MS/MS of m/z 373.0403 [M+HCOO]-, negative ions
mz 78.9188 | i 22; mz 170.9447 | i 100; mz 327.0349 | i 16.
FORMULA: C13H17BrN2O3
FRAGMENTS: 327.0349 C13H16BrN2O3-, 170.9447 C6H4BrO-, 78.9188 Br-
NEUTRAL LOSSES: CH2O2 (formic acid from the adduct) to 327.0349
DIAGNOSTIC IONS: 78.9188 = bromide
SMILES: CC(=O)NCCNC(=O)CCOc1cccc(Br)c1
NAME: 3-(3-bromophenoxy)-N-(2-acetamidoethyl)propanamide
INSTRUMENT: Bruker timsTOF Pro 2
COLLISION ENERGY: 20/40/60 eV combined
CCS: 180.3
